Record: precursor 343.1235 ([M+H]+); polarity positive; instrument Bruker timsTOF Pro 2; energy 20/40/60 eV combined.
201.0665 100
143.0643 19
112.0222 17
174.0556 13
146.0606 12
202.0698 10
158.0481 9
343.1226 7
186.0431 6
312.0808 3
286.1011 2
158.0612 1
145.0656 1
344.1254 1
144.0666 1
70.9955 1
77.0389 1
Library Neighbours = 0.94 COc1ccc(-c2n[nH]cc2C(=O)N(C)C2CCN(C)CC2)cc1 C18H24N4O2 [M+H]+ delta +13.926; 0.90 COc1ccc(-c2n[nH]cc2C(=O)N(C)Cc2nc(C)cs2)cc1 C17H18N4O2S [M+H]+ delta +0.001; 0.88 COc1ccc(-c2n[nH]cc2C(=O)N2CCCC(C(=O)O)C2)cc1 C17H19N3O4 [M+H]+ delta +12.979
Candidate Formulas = C12H21F3N4S2 (+0.7 ppm), C18H24Cl2O2 (+2.6 ppm), C17H18N4O2S (+3.4 ppm), C14H19F5N2S (-7.9 ppm), C19H19ClN2O2 (+7.9 ppm); 78 CHNOPSFCl formulas within 10 ppm
Formula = C17H18N4O2S
Fragments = 201.0665 C11H9N2O2+; 143.0643 C6H11N2S+; 112.0222 C5H6NS+
Groups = amide, methoxy, benzene ring, pyrazole, thiazole
Smiles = COc1ccc(-c2n[nH]cc2C(=O)N(C)Cc2csc(C)n2)cc1
